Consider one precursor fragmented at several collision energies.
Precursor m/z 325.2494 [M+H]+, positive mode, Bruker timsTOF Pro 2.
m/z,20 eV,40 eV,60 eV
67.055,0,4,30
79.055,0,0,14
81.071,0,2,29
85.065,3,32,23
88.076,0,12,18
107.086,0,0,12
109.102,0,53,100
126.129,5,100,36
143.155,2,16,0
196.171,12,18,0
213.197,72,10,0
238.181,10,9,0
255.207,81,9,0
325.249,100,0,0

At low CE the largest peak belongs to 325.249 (C18H33N2O3+); by high CE, 109.102 (C8H13+) is largest.
Fragments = 255.207 C14H27N2O2+; 213.197 C12H25N2O+; 196.171 C12H22NO+; 143.155 C8H19N2+; 126.129 C8H16N+; 109.102 C8H13+; 107.086 C8H11+; 88.076 C4H10NO+
Formula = C18H32N2O3
Name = N-{[(1r,4r)-4-(butanamidomethyl)cyclohexyl]methyl}oxane-4-carboxamide
Smiles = CCCC(=O)NCC1CCC(CNC(=O)C2CCOCC2)CC1
